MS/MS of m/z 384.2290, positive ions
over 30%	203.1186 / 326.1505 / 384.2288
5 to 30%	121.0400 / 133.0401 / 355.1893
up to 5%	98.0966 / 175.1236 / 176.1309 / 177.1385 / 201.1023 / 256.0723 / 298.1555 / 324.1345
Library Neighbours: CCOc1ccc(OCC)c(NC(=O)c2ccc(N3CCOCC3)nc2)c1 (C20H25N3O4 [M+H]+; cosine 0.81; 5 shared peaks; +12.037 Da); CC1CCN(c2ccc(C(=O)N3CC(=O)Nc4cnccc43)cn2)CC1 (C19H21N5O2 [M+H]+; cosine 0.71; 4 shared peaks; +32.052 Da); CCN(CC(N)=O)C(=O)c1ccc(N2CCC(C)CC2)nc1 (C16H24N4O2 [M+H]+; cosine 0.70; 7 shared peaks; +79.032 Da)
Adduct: [M+H]+
Formula: C22H29N3O3
Precursor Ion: C22H30N3O3+
Rdbe: 10
Smiles: CCOc1ccc(OCC)c(NC(=O)c2ccc(N3CCCCCC3)nc2)c1
Instrument: Bruker timsTOF Pro 2
Collision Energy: stepped 20/40/60 eV
Ccs: 206.9
